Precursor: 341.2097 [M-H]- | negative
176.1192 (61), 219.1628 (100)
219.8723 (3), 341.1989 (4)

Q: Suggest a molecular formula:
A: C18H26N6O
Q: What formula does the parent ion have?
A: C18H25N6O-
Q: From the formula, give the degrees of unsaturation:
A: 9
Q: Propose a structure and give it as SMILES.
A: C1C(c2nc(C(C)C)n[nH]2)C(C2CC2)CN1C(=O)Cn1ccc(C)n1
Q: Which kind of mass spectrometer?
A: Bruker timsTOF Pro 2
Q: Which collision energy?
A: 40 eV
Q: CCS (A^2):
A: 201.6
